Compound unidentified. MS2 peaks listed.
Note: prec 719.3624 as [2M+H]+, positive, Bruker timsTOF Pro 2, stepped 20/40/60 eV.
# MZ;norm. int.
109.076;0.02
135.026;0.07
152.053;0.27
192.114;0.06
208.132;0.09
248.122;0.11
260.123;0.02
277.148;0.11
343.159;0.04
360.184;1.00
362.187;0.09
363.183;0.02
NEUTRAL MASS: 359.1780
PRECURSOR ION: C36H51N10O2S2+
FORMULA: C18H25N5OS
RDBE: 9
SMILES: CCn1cc(C2NC(=O)CCC2NCc2cnc(C3CCC3)s2)cn1
